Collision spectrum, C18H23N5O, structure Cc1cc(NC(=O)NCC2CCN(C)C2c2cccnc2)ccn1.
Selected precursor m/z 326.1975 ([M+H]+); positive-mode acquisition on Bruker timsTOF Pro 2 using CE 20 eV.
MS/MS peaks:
109.0766	20
135.0556	80
161.1083	4
163.1234	6
175.1230	4
192.1498	100
218.1295	11
CCS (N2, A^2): 178.1
